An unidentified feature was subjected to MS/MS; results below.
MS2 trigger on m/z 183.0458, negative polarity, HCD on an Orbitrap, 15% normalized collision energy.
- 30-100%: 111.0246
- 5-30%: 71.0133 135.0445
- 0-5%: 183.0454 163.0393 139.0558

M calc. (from [M-H]-): 183.0458 + 1.0073 = 184.0531 Da
Against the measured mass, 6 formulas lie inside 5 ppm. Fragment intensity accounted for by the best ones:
C5H8N6S -0.2 ppm, 0%
C7H11F3S -1.5 ppm, 2%
C9H9FO3 -2.7 ppm, 100%
C12H8O2 +3.5 ppm, 17%
m/z 163.0393 is explained by C9H9FO3 as C9H7O3-; no subformula of C12H8O2 matches it.
Best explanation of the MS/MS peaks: C9H9FO3 (-2.7 ppm, RDBE 5).
How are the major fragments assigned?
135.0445 C8H7O2-, loss of CHFO
111.0246 C6H4FO-, loss of C3H4O2
71.0133 C3H3O2-, loss of C6H5FO
Interpreted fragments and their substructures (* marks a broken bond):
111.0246 *Oc1ccccc1F
71.0133 *C(C)C(=O)O
Our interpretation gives 2-(2-fluorophenoxy)propanoic acid (C9H9FO3): CC(Oc1ccccc1F)C(=O)O
